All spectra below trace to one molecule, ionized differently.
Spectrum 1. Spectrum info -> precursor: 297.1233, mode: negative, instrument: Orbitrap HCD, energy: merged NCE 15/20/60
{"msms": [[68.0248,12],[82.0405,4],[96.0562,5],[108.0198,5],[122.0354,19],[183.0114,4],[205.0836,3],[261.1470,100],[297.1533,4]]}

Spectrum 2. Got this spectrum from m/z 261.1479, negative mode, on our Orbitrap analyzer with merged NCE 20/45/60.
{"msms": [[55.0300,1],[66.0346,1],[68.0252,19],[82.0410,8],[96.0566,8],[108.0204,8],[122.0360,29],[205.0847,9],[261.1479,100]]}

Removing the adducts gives 262.1539 from 297.1233 as [M+Cl]-, 262.1552 from 261.1479 as [M-H]-.
Candidate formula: C12H18N6O
Annotate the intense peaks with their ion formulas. from the [M+Cl]- precursor, 261.1470 C12H17N6O-, 122.0354 C5H4N3O-, 108.0198 C4H2N3O-, 96.0562 C4H6N3-, 68.0248 C2H2N3-
Structure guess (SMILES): n1cnn(CC(=O)Nc2cc(C)nn2C(C)(C)C)c1
